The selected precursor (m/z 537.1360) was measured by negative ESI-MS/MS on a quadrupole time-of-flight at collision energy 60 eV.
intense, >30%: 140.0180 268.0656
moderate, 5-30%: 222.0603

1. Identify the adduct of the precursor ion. [2M-H]-
2. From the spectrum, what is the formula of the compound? C12H15NO4S
3. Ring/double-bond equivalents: 6
4. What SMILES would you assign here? Cc1cscc1C(=O)N1CCC(O)(C(=O)O)CC1
